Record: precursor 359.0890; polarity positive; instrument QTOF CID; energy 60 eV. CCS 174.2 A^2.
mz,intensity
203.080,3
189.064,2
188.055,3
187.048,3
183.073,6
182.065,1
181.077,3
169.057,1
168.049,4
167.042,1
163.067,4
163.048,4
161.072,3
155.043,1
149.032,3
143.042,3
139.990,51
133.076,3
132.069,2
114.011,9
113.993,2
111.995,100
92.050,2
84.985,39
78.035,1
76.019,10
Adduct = [M+H]+
Neutral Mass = 358.0808
Formula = C15H14ClF3N4O
Groups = amide, pyridine, piperidine, imidazole, trifluoromethyl, aryl chloride
Smiles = O=C(c1ccncc1Cl)N1CCCC(c2ncc(C(F)(F)F)[nH]2)C1
